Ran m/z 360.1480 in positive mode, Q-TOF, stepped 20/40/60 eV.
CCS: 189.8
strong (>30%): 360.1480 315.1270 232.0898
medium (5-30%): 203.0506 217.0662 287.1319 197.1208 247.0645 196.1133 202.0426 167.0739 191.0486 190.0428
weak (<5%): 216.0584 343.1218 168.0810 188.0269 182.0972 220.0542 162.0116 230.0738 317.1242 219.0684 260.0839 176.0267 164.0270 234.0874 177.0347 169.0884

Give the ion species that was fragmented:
[M+H]+
Top-ranked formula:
C19H22ClN3O2
Enter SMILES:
CCC(CC)(NC(=O)c1cc(C2CC2)nc2ccc(Cl)cc12)C(N)=O
